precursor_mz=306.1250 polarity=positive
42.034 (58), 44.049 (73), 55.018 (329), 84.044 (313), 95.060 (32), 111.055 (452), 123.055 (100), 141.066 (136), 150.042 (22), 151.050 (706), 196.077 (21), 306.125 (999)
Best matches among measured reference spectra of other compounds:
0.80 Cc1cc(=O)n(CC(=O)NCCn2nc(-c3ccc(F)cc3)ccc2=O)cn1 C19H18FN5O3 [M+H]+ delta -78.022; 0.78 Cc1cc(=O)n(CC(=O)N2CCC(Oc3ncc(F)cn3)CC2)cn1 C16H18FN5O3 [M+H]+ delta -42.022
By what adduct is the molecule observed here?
[M+H]+
Formula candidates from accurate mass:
C15H16FN3O3 (+0.5 ppm), C12H21Cl2N5 (+1.1 ppm), C10H19F4N3OS (-2.5 ppm), C9H17FN7O2P (+3.9 ppm); 21 CHNOPSFCl formulas within 5 ppm
What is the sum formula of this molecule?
C15H16FN3O3
Can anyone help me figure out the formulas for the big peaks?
151.050 C7H7N2O2+, 123.055 C6H7N2O+, 111.055 C5H7N2O+, 95.060 C5H7N2+, 84.044 C4H6NO+, 55.018 C3H3O+, 44.049 C2H6N+, 42.034 C2H4N+
2D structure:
Cc1cc(=O)n(CC(=O)NCCOc2ccc(F)cc2)cn1
Which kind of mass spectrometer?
Orbitrap ID-X
Which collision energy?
NCE 20/30/60 merged
